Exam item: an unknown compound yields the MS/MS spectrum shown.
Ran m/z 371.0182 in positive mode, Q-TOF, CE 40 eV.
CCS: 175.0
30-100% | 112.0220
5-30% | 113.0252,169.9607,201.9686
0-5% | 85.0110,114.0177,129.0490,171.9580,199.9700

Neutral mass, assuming [M+H]+: 371.0182 - 1.0073 = 370.0109 Da.
Elemental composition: C13H15BrN4O2S, +2.7 ppm, RDBE 8.
Working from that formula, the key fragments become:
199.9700 C7H7BrNO+, loss of C6H9N3OS
169.9607 C6H5BrN+, loss of C7H11N3O2S
112.0220 C5H6NS+, loss of C8H10BrN3O2
Answer: C13H15BrN4O2S, COc1ncc(Br)cc1CNC(=O)NC(C)c1cscn1
